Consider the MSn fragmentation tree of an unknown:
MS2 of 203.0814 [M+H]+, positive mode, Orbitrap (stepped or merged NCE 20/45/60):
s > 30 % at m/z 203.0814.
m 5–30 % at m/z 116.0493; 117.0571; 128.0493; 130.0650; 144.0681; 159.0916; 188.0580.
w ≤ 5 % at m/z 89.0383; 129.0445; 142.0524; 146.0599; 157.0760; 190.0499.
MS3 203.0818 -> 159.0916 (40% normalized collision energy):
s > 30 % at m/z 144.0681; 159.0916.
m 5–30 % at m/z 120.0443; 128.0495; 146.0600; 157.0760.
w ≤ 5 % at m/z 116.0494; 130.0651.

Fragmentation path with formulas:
C11H11N2O2+ -(CO2)-> C10H11N2+
Question: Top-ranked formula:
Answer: C11H10N2O2
Question: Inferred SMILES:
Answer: CNc1cc(C(=O)O)c2ccccc2n1
